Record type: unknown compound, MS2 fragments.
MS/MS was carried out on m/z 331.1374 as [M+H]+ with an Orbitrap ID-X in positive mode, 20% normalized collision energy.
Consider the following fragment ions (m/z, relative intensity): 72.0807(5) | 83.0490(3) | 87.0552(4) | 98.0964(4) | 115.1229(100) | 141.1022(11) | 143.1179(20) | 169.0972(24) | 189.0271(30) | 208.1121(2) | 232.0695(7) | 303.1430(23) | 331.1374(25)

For [M+H]+ the neutral molecule weighs 331.1374 - 1.0073 = 330.1301.
Mass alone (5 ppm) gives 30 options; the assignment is C14H17F3N4O2, error -0.7 ppm, RDBE 7.
Annotated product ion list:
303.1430 C13H18F3N4O+, loss of carbon monoxide (CO)
189.0271 C7H4F3N2O+, loss of C7H14N2O
169.0972 C8H13N2O2+, loss of C6H5F3N2
143.1179 C7H15N2O+, loss of C7H3F3N2O
115.1229 C6H15N2+, loss of C8H3F3N2O2
Formula C14H17F3N4O2 - structure CC(C)C1C(=O)NCCN1C(=O)Nc1ccc(C(F)(F)F)nc1.
